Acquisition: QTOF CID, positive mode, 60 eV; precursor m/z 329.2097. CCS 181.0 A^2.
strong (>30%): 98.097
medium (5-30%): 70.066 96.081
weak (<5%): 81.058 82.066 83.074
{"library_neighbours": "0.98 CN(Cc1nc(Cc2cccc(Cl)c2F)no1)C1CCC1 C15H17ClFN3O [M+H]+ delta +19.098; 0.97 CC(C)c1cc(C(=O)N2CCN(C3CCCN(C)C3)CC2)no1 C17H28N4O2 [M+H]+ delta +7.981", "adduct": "[M+H]+", "neutral_mass": "328.2012", "candidate_formulas": "C15H29N4O2P (-1.2 ppm), C17H24N6O (+3.9 ppm), C12H24F4N6 (+7.8 ppm); 24 CHNOPSFCl formulas within 10 ppm", "formula": "C17H24N6O", "fragments": "98.097 C6H12N+; 96.081 C6H10N+; 70.066 C4H8N+", "smiles": "CN1CCCC(N2CCN(c3nccc4c(=O)[nH]cnc34)CC2)C1"}
